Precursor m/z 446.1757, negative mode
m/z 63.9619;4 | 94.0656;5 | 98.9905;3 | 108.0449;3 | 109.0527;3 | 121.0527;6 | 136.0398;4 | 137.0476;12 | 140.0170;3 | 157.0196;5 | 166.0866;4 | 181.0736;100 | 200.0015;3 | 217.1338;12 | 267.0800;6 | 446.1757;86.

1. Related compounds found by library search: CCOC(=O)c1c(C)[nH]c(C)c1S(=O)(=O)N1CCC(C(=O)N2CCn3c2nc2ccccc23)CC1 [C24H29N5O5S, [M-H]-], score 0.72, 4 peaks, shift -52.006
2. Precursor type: [M-H]-
3. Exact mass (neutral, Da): 447.1828
4. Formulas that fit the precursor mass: C22H29N3O5S (+0.4 ppm), C25H34ClNS2 (+1.9 ppm), C24H30ClNO5 (+3.9 ppm); 82 CHNOPSFCl formulas within 5 ppm
5. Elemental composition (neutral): C22H29N3O5S
6. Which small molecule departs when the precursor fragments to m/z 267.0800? C10H13NO2
7. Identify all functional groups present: ester; amide; sulfonamide; benzene ring; piperidine
8. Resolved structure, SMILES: CCOC(=O)c1c(C)[nH]c(C)c1S(=O)(=O)N1CCC(C(=O)NCc2ccccc2)CC1
9. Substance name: ETHYL 4-{[4-(BENZYLCARBAMOYL)PIPERIDIN-1-YL]SULFONYL}-2,5-DIMETHYL-1H-PYRROLE-3-CARBOXYLATE
10. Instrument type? Orbitrap ID-X
11. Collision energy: NCE 20/60 merged
